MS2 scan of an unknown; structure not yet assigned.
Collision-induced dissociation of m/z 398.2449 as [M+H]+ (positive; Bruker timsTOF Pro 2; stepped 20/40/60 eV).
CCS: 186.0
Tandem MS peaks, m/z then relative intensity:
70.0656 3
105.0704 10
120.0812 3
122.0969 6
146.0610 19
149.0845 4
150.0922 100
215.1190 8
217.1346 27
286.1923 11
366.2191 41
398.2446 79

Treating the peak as [M+H]+ leaves a neutral of 398.2449 - 1.0073 = 397.2376 Da.
For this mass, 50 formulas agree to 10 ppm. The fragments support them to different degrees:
C20H32FN3O4 -0.2 ppm, 92%
C16H31N9OS +1.0 ppm, 100%
C23H31N3O3 +2.7 ppm, 100%
C17H32N7O2P +5.3 ppm, 100%
C16H28FN9O2 +6.6 ppm, 100%
Equal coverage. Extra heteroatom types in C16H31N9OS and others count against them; C23H31N3O3 stands (+2.7 ppm, RDBE 10).
How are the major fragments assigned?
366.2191 C22H28N3O2+, loss of methanol (CH4O)
286.1923 C17H24N3O+, loss of C6H8O2
217.1346 C13H17N2O+, loss of C10H15NO2
215.1190 C13H15N2O+, loss of C10H17NO2
150.0922 C9H12NO+, loss of C14H20N2O2
149.0845 C9H11NO+, loss of C14H21N2O2
146.0610 C9H8NO+, loss of C14H24N2O2
122.0969 C8H12N+, loss of C15H20N2O3
105.0704 C8H9+, loss of C15H23N3O3
Identified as COCc1ccc(C2CCCN2C(=O)NCc2cccc(CN3CCCC3)c2)o1 (molecular formula C23H31N3O3).
